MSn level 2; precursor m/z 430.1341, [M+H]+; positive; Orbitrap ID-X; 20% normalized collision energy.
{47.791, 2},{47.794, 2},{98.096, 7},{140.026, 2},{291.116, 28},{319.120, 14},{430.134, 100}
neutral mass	429.1278
formula	C22H24ClN3O2S
groups	amide; lactam; thioether; benzene ring; pyridine; piperidine; aryl chloride
smiles	O=C(C1CC(=O)N(c2ccc(Cl)cc2)C1)N1CCC(CSc2ccccn2)CC1
